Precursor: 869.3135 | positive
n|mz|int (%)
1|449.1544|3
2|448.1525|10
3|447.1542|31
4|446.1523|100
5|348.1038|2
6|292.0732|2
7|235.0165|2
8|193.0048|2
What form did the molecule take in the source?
[2M+Na]+
Empirical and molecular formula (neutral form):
C23H25N3O3S
Connectivity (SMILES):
N(C(=O)CSCC(=O)Nc1cc(C)on1)(C1CC1)C(C)c1cccc2ccccc12
What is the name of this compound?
N-cyclopropyl-2-({[(5-methyl-1,2-oxazol-3-yl)carbamoyl]methyl}sulfanyl)-N-[1-(naphthalen-1-yl)ethyl]acetamide
MS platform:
Bruker timsTOF Pro 2
Collision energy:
20/40/60 eV combined
Collision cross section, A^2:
287.6
